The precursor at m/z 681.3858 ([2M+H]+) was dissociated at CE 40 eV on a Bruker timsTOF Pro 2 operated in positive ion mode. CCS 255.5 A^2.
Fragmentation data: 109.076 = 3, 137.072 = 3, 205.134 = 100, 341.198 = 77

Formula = C19H24N4O2
Fragments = 341.198 C19H25N4O2+, 205.134 C12H17N2O+
Smiles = Cc1n[nH]c(C)c1CC(=O)N(C)C1CCN(Cc2ccccc2)C1=O
